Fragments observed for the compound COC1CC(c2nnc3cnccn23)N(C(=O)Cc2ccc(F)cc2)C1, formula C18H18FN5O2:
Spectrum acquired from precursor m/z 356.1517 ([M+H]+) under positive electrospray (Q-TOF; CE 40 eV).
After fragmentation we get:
100.076:100[C5H10NO+] 121.051:43[C5H5N4+] 68.050:12[C4H6N+] 109.045:11[C7H6F+] 257.084:4 171.067:4
